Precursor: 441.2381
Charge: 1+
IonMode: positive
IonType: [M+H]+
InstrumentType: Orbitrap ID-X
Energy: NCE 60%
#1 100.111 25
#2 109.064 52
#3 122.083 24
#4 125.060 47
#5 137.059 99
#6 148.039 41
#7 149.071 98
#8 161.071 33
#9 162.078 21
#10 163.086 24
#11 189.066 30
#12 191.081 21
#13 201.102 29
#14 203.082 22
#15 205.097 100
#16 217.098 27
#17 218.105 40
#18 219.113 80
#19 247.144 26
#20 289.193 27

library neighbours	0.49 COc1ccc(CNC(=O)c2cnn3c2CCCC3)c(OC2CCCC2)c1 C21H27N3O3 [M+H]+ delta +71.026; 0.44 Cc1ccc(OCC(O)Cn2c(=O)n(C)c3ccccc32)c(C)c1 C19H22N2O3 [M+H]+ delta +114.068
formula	C25H32N2O5
fragments	219.113 C12H15N2O2+, 205.097 C11H13N2O2+, 137.059 C8H9O2+, 125.060 C7H9O2+, 109.064 C7H9O+
smiles	COc1cccc(OCC(=O)Nc2ccc3c(c2)N(CCC(C)C)C(=O)C(C)(C)CO3)c1
